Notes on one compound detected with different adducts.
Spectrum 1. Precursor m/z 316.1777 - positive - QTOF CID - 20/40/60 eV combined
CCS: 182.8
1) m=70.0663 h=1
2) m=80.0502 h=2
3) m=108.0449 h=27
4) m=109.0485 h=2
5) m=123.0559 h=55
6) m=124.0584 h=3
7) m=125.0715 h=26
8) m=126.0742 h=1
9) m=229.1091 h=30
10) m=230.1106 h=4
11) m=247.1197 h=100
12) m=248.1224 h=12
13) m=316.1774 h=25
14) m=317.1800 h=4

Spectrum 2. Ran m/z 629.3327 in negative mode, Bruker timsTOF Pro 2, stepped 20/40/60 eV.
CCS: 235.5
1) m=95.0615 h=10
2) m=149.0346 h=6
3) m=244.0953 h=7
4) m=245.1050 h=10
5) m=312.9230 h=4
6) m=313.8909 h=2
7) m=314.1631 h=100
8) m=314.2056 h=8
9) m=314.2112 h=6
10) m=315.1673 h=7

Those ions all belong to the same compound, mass 315.1704 from 316.1777 as [M+H]+; 315.1700 from 629.3327 as [2M-H]-.
{"formula": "C16H21N5O2", "fragments": "from the [2M-H]- precursor, 314.1631 C16H20N5O2-; 245.1050 C12H13N4O2-; 149.0346 C7H5N2O2-; 95.0615 C5H7N2-", "smiles": "C1CC(Oc2ccnc(CNC(=O)c3[nH]nc(C)c3C)c2)CN1", "name": "3,4-dimethyl-N-{[4-(pyrrolidin-3-yloxy)pyridin-2-yl]methyl}-1H-pyrazole-5-carboxamide"}
